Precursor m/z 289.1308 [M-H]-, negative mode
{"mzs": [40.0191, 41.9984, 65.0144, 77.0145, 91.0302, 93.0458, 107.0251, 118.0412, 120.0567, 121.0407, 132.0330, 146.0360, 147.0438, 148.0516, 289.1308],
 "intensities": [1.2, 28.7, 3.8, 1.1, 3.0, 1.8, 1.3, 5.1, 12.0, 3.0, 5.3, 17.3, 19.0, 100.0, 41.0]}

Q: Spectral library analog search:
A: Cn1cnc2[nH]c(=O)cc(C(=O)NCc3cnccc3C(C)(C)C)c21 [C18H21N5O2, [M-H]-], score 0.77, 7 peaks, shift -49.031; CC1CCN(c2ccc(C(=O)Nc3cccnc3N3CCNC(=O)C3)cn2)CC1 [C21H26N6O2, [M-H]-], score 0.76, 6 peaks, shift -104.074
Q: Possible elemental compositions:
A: C14H18N4O3 (+0.6 ppm), C9H21F3N4OS (-2.6 ppm), C9H19ClN8O (+3.6 ppm), C8H19N8O2P (+4.2 ppm); 9 CHNOPSFCl formulas within 5 ppm
Q: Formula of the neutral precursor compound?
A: C14H18N4O3
Q: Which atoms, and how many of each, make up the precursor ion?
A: C14H17N4O3-
Q: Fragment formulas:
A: 148.0516 C7H6N3O-; 147.0438 C7H5N3O-; 146.0360 C7H4N3O-; 132.0330 C7H4N2O-; 120.0567 C6H6N3-; 118.0412 C6H4N3-; 65.0144 C3HN2-; 41.9984 CNO-
Q: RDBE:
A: 8
Q: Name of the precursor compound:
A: 2-[(2R)-2-(hydroxymethyl)pyrrolidin-1-yl]-N-(2-oxo-2,3-dihydro-1H-1,3-benzodiazol-5-yl)acetamide
Q: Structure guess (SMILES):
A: O=C(CN1CCCC1CO)Nc1ccc2[nH]c(=O)[nH]c2c1
Q: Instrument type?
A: Orbitrap ID-X, MSn scans merged into one pseudo-MS2
Q: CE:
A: merged NCE 20/40/45/60
